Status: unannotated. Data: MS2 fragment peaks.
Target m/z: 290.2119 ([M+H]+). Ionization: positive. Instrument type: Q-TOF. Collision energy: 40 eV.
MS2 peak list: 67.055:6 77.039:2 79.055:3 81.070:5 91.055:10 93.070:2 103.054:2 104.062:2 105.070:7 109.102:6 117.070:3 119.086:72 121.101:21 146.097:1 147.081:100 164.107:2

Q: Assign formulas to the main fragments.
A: 147.081 C10H11O+, 121.101 C9H13+, 119.086 C9H11+, 105.070 C8H9+, 91.055 C7H7+
Q: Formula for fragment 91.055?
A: C7H7+
Q: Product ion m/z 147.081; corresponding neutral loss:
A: C8H17NO
Q: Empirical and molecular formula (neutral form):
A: C18H27NO2
Q: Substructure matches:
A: amide, alcohol, benzene ring
Q: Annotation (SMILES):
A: Cc1cc(C)c(C(=O)NCC2CCCC(CO)C2)c(C)c1
